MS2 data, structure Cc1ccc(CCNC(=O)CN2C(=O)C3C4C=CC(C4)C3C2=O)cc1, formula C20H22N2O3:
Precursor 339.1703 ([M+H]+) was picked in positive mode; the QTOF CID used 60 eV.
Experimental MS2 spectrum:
119.086 100
91.055 62
110.024 44
117.071 38
103.055 14
104.062 11
82.029 11
77.039 10
115.055 8
93.070 6
79.054 6
CCS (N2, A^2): 180.6
